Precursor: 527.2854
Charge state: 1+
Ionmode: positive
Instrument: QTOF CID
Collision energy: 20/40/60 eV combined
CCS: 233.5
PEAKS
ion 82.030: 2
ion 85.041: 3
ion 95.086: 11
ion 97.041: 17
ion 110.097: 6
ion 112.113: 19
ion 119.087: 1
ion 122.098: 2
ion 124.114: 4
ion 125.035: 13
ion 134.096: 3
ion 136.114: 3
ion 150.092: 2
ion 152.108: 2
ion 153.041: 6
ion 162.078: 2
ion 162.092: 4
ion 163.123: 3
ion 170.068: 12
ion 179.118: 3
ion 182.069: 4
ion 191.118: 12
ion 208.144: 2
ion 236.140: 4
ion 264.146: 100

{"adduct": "[2M+H]+", "neutral_mass": "263.1382", "formula": "C12H17N5O2", "rdbe": "7", "groups": "amide", "name": "N-({[1,1'-bi(cyclopropane)]-1-yl}methyl)-1-(carbamoylmethyl)-1H-1,2,3-triazole-4-carboxamide", "smiles": "NC(=O)Cn1cc(C(=O)NCC2(C3CC3)CC2)nn1"}
